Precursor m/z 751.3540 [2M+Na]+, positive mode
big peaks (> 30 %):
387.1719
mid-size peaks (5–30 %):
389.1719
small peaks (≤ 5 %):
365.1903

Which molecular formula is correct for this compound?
C19H28N2O3S
Instrument:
Bruker timsTOF Pro 2
Energy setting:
40 eV
Collision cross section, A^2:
274.5
